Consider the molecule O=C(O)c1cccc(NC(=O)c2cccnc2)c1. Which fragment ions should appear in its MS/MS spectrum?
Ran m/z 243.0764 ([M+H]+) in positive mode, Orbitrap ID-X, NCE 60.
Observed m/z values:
78.033: 999 [C5H4N+], 106.028: 813 [C6H4NO+], 80.049: 494 [C5H6N+], 79.041: 157 [C5H5N+], 96.044: 128, 170.060: 108, 53.038: 94, 65.038: 87, 142.065: 67, 169.076: 66 [C11H9N2+], 115.054: 65, 51.023: 59, 197.071: 57 [C12H9N2O+], 168.068: 53 [C11H8N2+], 179.061: 26 [C12H7N2+]
